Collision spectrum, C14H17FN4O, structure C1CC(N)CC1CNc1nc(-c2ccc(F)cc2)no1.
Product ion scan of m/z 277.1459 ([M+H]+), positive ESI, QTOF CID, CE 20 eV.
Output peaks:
High, 30-100%: [98.0969 [C6H12N+], 137.0513 [C7H6FN2+], 141.1025, 277.1461 [C14H18FN4O+]]
Mid, 5-30%: [81.0704 [C6H9+], 124.0761, 163.0305 [C8H4FN2O+], 260.1196 [C14H15FN3O+]]
Collision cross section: 166.5
